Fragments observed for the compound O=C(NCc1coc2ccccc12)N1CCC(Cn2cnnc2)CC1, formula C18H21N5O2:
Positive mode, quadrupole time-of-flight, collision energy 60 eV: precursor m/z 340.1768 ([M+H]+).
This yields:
131.0495:552|103.0546:229|98.0968:999|81.0703:20|77.0384:111|70.0661:21|69.0703:27
